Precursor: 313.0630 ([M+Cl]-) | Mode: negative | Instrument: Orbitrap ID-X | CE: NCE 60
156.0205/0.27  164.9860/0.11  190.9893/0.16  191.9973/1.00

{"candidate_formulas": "C13H15ClN4O (+0.6 ppm), C13H14F4O2 (+2.2 ppm), C9H16FN4O3P (-2.9 ppm); 17 CHNOPSFCl formulas within 5 ppm", "formula": "C13H15ClN4O", "fragments": "191.9973 C8H3ClN3O-, 156.0205 C8H2N3O-", "smiles": "CN(CC1CC1)C(=O)Nc1ccc(Cl)c2cn[nH]c12"}
